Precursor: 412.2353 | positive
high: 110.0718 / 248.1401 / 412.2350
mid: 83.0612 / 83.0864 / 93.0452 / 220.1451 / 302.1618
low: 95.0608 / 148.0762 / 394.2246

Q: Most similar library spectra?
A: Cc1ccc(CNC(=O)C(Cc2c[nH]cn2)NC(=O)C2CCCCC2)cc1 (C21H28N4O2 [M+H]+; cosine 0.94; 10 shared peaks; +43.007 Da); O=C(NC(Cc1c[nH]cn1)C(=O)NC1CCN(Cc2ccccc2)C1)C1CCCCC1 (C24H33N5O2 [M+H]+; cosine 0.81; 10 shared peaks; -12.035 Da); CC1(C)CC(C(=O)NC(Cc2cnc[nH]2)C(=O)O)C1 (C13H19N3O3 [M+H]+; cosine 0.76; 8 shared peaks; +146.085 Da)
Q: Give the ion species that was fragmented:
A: [M+H]+
Q: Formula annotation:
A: C22H29N5O3
Q: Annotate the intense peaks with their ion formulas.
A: 248.1401 C13H18N3O2+; 220.1451 C12H18N3O+; 110.0718 C5H8N3+; 83.0864 C6H11+; 83.0612 C4H7N2+
Q: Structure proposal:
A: CNC(=O)c1cccc(CNC(=O)C(Cc2c[nH]cn2)NC(=O)C2CCCCC2)c1
Q: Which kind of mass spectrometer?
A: Bruker timsTOF Pro 2
Q: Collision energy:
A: stepped 20/40/60 eV
Q: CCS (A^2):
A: 199.8
